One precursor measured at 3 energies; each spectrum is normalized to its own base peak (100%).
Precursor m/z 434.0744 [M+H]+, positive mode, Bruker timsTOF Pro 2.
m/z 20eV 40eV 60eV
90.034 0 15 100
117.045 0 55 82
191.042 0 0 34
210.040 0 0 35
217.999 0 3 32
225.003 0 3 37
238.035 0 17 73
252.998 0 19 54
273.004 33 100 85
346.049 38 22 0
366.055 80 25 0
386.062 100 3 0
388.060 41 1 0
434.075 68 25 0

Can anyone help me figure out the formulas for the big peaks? 273.004 C11H5ClF3N2O+; 252.998 C11H4ClF2N2O+; 191.042 C10H5F2N2+; 90.034 C6H4N+
From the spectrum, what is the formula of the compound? C18H11ClF3N7O
Canonical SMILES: O=C(Nc1ccc(-n2cnnn2)cc1)c1cnn(-c2ccc(Cl)cc2)c1C(F)(F)F
